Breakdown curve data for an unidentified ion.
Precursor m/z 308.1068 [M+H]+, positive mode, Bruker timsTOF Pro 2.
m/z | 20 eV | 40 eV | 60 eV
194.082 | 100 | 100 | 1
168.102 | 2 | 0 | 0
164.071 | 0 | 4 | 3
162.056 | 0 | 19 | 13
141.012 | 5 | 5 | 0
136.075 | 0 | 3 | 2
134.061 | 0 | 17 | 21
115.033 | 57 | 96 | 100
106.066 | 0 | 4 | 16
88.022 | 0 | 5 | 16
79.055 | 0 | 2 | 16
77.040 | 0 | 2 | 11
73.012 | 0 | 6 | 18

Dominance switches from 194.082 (C10H12NO3+) to 115.033 (C4H7N2S+) across the collision energy range.
1. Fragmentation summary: 194.082 C10H12NO3+; 162.056 C9H8NO2+; 134.061 C8H8NO+; 115.033 C4H7N2S+; 106.066 C7H8N+
2. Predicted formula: C14H17N3O3S
3. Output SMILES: c1(C(=O)Nc2ncc(C)s2)[nH]c(CC)c(C(=O)OC)c1C
4. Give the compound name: methyl 2-ethyl-4-methyl-5-[(5-methyl-1,3-thiazol-2-yl)carbamoyl]-1H-pyrrole-3-carboxylate
